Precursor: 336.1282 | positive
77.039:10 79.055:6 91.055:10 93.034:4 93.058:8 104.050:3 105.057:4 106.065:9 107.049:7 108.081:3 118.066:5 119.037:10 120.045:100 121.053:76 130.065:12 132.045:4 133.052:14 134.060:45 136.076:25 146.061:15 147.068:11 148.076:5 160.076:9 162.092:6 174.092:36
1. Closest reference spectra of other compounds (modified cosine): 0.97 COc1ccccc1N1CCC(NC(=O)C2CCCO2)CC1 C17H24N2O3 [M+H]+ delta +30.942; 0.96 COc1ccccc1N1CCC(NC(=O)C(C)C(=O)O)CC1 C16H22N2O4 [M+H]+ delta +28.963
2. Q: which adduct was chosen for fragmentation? [M+H]+
3. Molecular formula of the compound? C17H19ClFN3O
4. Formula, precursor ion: C17H20ClFN3O+
5. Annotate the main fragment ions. 174.092 C11H12NO+, 146.061 C9H8NO+, 136.076 C8H10NO+, 134.060 C8H8NO+, 120.045 C7H6NO+
6. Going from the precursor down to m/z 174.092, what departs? C6H8ClFN2
7. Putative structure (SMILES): COc1ccccc1N1CCC(Nc2ncc(Cl)cc2F)CC1
8. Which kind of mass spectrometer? Bruker timsTOF Pro 2
9. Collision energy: 60 eV
